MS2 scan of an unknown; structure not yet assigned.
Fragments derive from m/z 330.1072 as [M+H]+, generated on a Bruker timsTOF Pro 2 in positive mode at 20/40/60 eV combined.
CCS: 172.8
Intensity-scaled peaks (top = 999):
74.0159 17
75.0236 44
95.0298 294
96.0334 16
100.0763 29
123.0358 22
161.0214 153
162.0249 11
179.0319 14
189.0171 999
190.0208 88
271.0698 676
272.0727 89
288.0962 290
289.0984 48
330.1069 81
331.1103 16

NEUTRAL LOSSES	C2H2O (ketene) to 288.0962
FORMULA	C14H14F3N3O3
SMILES	CC(=O)NC(C)(C)c1noc(-c2cccc(OC(F)(F)F)c2)n1
